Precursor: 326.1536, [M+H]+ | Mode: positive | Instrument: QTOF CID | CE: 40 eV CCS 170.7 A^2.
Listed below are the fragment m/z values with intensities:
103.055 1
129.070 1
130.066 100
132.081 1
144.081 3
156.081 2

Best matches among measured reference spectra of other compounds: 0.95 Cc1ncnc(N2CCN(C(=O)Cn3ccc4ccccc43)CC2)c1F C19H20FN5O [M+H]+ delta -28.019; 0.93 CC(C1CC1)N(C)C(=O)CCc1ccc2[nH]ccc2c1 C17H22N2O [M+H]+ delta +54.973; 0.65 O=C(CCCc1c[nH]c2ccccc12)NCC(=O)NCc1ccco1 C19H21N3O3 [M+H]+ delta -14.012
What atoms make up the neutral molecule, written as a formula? C15H23N3O3S
Ion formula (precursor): C15H24N3O3S+
Major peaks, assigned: 144.081 C10H10N+, 130.066 C9H8N+
What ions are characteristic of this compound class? 130.066 = indolylmethyl (quinolinium)
Functional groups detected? alcohol; sulfonamide; benzene ring; indole
Structure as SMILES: CC(C)N(C)S(=O)(=O)NC(CO)Cc1c[nH]c2ccccc12
